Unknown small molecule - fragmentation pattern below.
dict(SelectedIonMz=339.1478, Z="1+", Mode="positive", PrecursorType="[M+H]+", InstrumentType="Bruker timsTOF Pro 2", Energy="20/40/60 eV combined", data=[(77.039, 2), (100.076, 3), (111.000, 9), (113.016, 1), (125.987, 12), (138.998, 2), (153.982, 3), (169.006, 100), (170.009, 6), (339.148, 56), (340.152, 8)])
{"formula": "C17H23ClN2O3", "groups": "amide; methoxy; tertiary amine; benzene ring; morpholine; pyrrolidine; aryl chloride", "smiles": "COc1cc(Cl)ccc1C(=O)N1CCC(CN2CCOCC2)C1"}
